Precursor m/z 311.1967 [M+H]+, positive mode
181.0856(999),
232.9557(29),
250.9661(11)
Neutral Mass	310.1893
Formula	C16H26N2O4
Precursor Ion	C16H27N2O4+
Smiles	COc1cc(OC)c(OC)cc1CNCCN1CCOCC1
Instrument	Orbitrap ID-X
Collision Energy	NCE 15%
